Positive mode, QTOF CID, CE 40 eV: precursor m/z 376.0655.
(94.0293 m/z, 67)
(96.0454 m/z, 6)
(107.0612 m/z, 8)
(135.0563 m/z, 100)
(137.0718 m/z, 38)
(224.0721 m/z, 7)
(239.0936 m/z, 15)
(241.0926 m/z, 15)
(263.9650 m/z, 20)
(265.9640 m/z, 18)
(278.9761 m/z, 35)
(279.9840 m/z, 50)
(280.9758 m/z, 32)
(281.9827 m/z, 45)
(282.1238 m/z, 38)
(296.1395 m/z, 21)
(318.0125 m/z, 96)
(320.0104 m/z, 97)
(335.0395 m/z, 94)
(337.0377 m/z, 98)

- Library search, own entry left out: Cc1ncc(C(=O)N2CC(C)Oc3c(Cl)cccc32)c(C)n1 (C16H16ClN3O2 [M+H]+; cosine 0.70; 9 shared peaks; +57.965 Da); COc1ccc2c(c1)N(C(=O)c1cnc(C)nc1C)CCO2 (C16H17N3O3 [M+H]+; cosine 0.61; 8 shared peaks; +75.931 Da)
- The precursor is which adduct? [M+H]+
- Chemical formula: C17H18BrN3O2
- Annotate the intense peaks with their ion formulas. 296.1395 C17H18N3O2+, 282.1238 C16H16N3O2+, 137.0718 C7H9N2O+, 135.0563 C7H7N2O+, 107.0612 C6H7N2+, 96.0454 C5H6NO+, 94.0293 C5H4NO+
- Compound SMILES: Cc1ncc(C(=O)N2CC(C)(C)Oc3cc(Br)ccc32)c(C)n1
